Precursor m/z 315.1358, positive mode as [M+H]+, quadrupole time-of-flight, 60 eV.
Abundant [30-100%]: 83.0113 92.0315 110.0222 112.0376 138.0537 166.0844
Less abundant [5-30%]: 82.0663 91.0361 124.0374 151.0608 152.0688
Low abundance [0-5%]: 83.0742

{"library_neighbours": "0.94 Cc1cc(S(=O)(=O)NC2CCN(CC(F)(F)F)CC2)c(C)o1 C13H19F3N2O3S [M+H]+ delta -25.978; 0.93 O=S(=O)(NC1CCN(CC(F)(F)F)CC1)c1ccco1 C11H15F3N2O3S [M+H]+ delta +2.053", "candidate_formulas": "C15H15FN6O (-2.0 ppm), C14H19FN2O5 (+2.3 ppm), C12H21F3N2O2S (+3.0 ppm), C14H28ClFS2 (-6.3 ppm), C9H22N4O6S (+8.0 ppm); 45 CHNOPSFCl formulas within 10 ppm", "formula": "C12H21F3N2O2S", "fragments": "166.0844 C7H11F3N+, 138.0537 C5H7F3N+, 112.0376 C3H5F3N+, 110.0222 C3H3F3N+, 92.0315 C3H4F2N+", "smiles": "O=S(=O)(NC1CCCC1)C1CCCN(CC(F)(F)F)C1"}
